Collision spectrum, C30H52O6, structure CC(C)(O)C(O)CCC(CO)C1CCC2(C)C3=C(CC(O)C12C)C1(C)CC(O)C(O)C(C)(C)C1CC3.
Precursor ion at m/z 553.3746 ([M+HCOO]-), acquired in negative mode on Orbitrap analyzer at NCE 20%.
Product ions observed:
major: m/z 507.3676
moderate: m/z 44.9978; 553.3732
minor: m/z 507.2924
